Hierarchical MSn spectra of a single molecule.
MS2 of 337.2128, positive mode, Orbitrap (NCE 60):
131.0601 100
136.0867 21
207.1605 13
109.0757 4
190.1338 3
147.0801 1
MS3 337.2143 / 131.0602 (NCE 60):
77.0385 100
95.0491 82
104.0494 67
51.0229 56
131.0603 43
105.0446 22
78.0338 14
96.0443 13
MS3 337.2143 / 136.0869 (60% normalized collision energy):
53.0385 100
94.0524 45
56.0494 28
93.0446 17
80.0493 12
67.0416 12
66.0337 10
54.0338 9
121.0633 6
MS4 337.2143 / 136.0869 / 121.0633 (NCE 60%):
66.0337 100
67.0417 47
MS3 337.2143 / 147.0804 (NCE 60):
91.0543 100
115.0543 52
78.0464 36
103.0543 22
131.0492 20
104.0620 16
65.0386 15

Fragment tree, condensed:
C19H25N6+, minus C11H18N4 gives C8H7N2+
C19H25N6+, minus C12H15N3 gives C7H10N3+, minus CH3 gives C6H7N3+
What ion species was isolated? [M+H]+
Formula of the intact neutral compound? C19H24N6
Output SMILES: n1cnc(N2CCC(NCc3ccc4nc[nH]c4c3)CC2)cc1CC
